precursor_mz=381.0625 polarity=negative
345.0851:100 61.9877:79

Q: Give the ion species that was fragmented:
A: [M+Cl]-
Q: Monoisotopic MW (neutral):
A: 346.0929
Q: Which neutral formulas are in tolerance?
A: C18H13F3N2O2 (+0.5 ppm), C9H20Cl2N6O4 (+2.3 ppm), C15H14F4N2O3 (-2.8 ppm), C14H15N6O3P (-3.5 ppm), C8H14F4N8OS (-4.7 ppm); 51 CHNOPSFCl formulas within 5 ppm
Q: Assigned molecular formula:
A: C18H13F3N2O2
Q: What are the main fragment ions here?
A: 345.0851 C18H12F3N2O2-
Q: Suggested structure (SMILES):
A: O=C(NCc1ccc(-c2ccco2)nc1)c1cccc(C(F)(F)F)c1
Q: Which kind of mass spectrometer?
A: Orbitrap ID-X
Q: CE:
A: NCE 20
